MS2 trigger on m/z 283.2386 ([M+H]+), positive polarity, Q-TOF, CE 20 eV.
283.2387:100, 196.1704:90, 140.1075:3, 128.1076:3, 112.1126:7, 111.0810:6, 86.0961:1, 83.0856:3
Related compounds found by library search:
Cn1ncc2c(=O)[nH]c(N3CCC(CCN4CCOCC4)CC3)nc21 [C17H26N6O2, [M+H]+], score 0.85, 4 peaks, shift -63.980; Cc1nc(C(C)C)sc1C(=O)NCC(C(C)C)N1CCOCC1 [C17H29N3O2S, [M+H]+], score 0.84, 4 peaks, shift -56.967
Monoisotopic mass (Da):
282.2307
Predicted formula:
C16H30N2O2
Assign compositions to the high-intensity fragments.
196.1704 C12H22NO+, 128.1076 C7H14NO+, 112.1126 C7H14N+, 111.0810 C7H11O+
Loss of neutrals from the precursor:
C4H9NO (morpholine) to 196.1704
Q: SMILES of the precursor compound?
CC(C)C(CNC(=O)C1CCCCC1)N1CCOCC1
